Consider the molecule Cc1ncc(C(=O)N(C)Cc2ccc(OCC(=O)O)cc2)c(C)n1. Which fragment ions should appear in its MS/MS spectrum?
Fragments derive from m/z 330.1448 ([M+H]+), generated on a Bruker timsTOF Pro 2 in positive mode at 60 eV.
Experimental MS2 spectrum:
strong, above 30% of base peak: 107.050 [C7H7O+]
medium, 5-30%: 77.040 [C6H5+]	135.057 [C7H7N2O+]
weak, below 5%: 105.048 [C6H5N2+]	106.065 [C7H8N+]	120.043	136.087	165.057
